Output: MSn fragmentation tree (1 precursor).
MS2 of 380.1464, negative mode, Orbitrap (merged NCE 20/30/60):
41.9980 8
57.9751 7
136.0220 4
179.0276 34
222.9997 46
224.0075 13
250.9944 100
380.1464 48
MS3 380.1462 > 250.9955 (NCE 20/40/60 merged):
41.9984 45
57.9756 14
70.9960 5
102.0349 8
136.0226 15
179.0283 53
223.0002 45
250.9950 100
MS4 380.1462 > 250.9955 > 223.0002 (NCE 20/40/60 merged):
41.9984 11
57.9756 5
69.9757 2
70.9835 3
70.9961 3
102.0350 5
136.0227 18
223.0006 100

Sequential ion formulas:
C18H26N3O2S2- -(C8H19N)-> C10H7N2O2S2- -(CO)-> C9H7N2OS2-
1. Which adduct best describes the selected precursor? [M-H]-
2. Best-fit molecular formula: C18H27N3O2S2
3. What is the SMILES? CCCCN(CCCC)C(=O)CSc1nc2sc(C)c(C)c2c(=O)[nH]1
